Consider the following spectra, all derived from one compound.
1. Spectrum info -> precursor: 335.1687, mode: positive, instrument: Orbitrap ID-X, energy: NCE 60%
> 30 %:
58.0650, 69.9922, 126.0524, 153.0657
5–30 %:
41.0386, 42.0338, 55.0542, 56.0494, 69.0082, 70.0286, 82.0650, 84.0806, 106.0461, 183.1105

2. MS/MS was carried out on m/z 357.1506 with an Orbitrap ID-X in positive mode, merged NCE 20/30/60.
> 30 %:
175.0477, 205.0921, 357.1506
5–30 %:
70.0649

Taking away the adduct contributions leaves 334.1614 from 335.1687 as [M+H]+; 334.1614 from 357.1506 as [M+Na]+.
1. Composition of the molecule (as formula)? C14H21F3N4O2
2. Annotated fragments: from the [M+H]+ precursor, 183.1105 C7H14F3N2+, 153.0657 C7H9N2O2+, 126.0524 C4H7F3N+, 106.0461 C4H6F2N+, 58.0650 C3H8N+
3. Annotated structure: C(C)(C)c1cc(NC(=O)N2CCN(CC(F)(F)F)C(C)C2)no1
